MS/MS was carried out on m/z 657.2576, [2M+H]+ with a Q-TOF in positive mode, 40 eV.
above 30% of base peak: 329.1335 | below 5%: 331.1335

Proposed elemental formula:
C15H21FN2O3S
